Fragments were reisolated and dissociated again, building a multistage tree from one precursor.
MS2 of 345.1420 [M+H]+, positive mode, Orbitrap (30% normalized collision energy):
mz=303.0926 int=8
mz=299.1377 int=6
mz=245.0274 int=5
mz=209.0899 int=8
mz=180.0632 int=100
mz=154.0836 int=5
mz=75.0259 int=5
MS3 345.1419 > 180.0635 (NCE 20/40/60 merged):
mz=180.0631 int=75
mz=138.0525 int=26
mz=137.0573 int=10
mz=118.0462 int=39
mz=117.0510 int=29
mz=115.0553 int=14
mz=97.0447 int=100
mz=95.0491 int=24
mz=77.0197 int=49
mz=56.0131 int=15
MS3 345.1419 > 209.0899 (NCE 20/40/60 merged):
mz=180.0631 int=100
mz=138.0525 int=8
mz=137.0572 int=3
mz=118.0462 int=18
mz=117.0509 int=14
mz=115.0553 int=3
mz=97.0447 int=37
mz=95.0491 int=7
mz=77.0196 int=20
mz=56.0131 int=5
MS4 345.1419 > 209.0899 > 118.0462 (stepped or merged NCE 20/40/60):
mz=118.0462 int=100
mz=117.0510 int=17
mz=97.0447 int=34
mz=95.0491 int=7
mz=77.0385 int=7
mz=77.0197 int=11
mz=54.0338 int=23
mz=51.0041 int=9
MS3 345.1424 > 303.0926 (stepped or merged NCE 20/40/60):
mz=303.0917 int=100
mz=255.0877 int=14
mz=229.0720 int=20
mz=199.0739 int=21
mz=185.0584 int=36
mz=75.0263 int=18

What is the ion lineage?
C16H20F3N2O3+ -(C9H11NO2)-> C7H9F3NO+
C16H20F3N2O3+ -(C8H8O2)-> C8H12F3N2O+ -(C3H6FNO)-> C5H6F2N+
C16H20F3N2O3+ -(FH7O)-> C16H13F2N2O2+
formula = C16H19F3N2O3
smiles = O=C(O)C(CNC(=O)N1CCC(C(F)(F)F)CC1)c1ccccc1
